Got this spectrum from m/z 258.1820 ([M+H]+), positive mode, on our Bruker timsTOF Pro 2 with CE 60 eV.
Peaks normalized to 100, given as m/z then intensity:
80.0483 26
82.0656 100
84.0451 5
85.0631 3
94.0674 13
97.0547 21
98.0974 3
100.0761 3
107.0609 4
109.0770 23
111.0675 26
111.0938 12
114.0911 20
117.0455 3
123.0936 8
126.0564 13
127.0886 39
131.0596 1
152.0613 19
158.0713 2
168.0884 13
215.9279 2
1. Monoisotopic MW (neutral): 257.1739
2. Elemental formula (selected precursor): C12H24N3O3+
3. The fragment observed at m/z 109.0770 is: C6H9N2+
4. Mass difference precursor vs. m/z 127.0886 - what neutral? C6H13NO2
5. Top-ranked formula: C12H23N3O3
6. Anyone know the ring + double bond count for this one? 3
7. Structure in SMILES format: CNC(=O)C1(COC)CCCN1C(=O)CN(C)C
8. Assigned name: 1-[2-(dimethylamino)acetyl]-2-(methoxymethyl)-N-methylpyrrolidine-2-carboxamide
